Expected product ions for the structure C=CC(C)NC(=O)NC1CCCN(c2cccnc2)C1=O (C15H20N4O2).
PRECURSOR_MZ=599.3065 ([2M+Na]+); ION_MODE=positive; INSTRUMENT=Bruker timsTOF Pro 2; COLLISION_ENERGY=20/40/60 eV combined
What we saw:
| m/z | rel. int. | ion |
|---|---|---|
| 311.1477 | 100 | C15H20N4NaO2+ |
| 192.1132 | 12 | C10H14N3O+ |
| 136.0394 | 7 | C7H6NO2+ |
| 240.0743 | 4 | C11H11N3NaO2+ |
| 218.0942 | 3 |  |
